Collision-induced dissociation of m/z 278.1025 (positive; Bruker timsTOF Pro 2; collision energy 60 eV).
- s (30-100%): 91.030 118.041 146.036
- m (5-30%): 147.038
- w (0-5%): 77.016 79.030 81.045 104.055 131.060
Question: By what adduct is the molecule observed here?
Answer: [M+H]+
Question: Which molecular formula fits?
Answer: C15H11N5O
Question: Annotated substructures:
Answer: amide, benzene ring, indole, pyrazole, pyrimidine
Question: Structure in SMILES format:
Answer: N(C(=O)c1cnn2cccnc12)c1cccc2[nH]ccc12
Question: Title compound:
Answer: N-(1H-indol-4-yl)pyrazolo[1,5-a]pyrimidine-3-carboxamide
